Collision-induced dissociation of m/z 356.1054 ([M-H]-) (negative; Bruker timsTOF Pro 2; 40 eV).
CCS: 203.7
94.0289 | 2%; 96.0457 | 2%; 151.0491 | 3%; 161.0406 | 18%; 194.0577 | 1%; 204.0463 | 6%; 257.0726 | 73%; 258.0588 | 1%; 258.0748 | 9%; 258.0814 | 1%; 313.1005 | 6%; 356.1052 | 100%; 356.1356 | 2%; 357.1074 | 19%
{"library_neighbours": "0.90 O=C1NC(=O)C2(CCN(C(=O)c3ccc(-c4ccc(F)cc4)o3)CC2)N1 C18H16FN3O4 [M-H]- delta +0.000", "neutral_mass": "357.1125", "formula": "C18H16FN3O4", "neutral_losses": "CHNO (isocyanic acid) to 313.1005", "name": "8-[5-(2-fluorophenyl)furan-2-carbonyl]-1,3,8-triazaspiro[4.5]decane-2,4-dione", "smiles": "O=C1NC(=O)C2(CCN(C(=O)c3ccc(-c4ccccc4F)o3)CC2)N1"}
